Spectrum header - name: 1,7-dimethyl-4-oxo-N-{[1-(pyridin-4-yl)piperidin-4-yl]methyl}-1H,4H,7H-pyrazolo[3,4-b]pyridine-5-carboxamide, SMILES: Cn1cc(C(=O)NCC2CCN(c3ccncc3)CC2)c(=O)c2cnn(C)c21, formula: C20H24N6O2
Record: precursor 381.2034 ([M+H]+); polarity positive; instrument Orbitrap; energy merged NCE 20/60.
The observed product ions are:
intense [above 30% of base peak]: 208.0717, 381.2028 [C20H25N6O2+]
moderate [5-30%]: 107.0602 [C6H7N2+], 121.0759 [C7H9N2+], 149.0345, 162.0661 [C8H8N3O+], 175.1230 [C11H15N2+], 190.0611 [C9H8N3O2+], 218.1289 [C12H16N3O+]
faint [below 5%]: 69.0697 [C5H9+], 108.0681 [C6H8N2+], 120.0681 [C7H8N2+], 133.0759 [C8H9N2+], 134.0712 [C7H8N3+], 146.0711 [C8H8N3+], 189.0772 [C9H9N4O+]
